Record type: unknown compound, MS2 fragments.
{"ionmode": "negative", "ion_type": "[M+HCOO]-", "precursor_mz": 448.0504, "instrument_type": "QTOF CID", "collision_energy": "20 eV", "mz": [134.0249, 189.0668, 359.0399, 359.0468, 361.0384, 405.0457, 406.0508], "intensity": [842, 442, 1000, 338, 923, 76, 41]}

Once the [M+HCOO]- adduct is accounted for, M = 448.0504 - 44.9982 = 403.0522 Da.
The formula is C18H18BrN3O3 (-2.4 ppm, RDBE 11).
Subformula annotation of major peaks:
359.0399 C17H16BrN2O2-, loss of C2H3NO3
189.0668 C10H9N2O2-, loss of C9H10BrNO3
134.0249 C7H4NO2-, loss of C12H15BrN2O3
Fragments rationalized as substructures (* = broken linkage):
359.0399 *CN(CCn1c(=O)oc2ccccc21)Cc1ccc(Br)cc1
134.0249 *n1c(=O)oc2ccccc21
Final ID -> NC(=O)CN(CCn1c(=O)oc2ccccc21)Cc1ccc(Br)cc1 | C18H18BrN3O3
